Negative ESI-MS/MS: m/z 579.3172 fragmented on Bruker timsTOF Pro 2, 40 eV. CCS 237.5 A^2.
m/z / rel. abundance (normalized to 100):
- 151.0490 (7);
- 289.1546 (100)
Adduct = [2M-H]-
Formula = C16H22N2O3
Precursor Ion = C32H43N4O6-
